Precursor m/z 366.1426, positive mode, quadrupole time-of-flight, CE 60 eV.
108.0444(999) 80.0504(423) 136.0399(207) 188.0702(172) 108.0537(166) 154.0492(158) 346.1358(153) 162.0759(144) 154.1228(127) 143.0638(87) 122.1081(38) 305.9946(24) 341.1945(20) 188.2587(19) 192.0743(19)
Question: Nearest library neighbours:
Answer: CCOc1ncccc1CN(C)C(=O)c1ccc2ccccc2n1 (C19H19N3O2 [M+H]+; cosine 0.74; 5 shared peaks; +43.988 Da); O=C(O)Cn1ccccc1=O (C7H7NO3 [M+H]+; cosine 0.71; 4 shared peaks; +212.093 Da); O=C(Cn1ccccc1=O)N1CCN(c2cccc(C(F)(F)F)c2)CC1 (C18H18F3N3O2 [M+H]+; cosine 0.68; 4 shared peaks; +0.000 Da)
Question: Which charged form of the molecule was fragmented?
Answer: [M+H]+
Question: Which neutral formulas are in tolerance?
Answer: C18H18F3N3O2 (+0.6 ppm), C16H29ClNO2PS (+2.2 ppm), C13H19ClF3N7 (+2.9 ppm), C11H21FN7O4P (-6.4 ppm); 84 CHNOPSFCl formulas within 10 ppm
Question: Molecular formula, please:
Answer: C18H18F3N3O2
Question: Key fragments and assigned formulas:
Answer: 188.0702 C11H10NO2+, 136.0399 C7H6NO2+, 108.0444 C6H6NO+
Question: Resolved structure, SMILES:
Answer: Cc1cc(C(=O)N2CCN(c3ccc(C(F)(F)F)cc3)CC2)cc(O)n1
Question: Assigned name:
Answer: 6-methyl-4-{4-[4-(trifluoromethyl)phenyl]piperazine-1-carbonyl}pyridin-2-ol
